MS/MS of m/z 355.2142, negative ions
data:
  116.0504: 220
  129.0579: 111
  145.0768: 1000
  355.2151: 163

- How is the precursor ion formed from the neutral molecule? [M-H]-
- Formula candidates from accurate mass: C20H28N4O2 (+0.7 ppm), C17H32ClF3N2 (+2.4 ppm), C12H32N6O4S (+2.5 ppm), C19H32O6 (+4.5 ppm), C16H34ClFN2O3 (-7.6 ppm); 33 CHNOPSFCl formulas within 10 ppm
- Formula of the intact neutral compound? C20H28N4O2
- Precursor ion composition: C20H27N4O2-
- Any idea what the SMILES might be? O=C(NCc1cc2ccccc2[nH]1)NC1CCN(C2CCCC2O)CC1
- Name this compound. 1-[1-(2-hydroxycyclopentyl)piperidin-4-yl]-3-[(1H-indol-2-yl)methyl]urea
- Instrument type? Bruker timsTOF Pro 2
- CE: 20/40/60 eV combined
- CCS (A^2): 183.3
